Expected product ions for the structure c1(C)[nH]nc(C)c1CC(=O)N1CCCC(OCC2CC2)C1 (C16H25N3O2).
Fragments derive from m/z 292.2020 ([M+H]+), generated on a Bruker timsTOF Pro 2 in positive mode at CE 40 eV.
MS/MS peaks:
68.050:3 84.081:47 102.092:13 109.076:100 137.072:8 149.071:3 163.124:21 238.156:5
